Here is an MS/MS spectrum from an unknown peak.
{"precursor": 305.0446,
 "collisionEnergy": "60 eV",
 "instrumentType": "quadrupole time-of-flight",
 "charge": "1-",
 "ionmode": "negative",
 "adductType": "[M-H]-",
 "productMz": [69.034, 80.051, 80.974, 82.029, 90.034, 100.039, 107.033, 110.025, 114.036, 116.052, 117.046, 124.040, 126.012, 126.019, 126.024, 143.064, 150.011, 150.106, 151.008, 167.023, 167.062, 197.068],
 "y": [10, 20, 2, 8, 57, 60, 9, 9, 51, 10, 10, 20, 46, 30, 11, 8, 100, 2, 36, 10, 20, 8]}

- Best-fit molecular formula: C13H11ClN4O3
- Annotation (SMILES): O=C(NC1(C(=O)O)CC1)c1cn(-c2ccccc2Cl)nn1
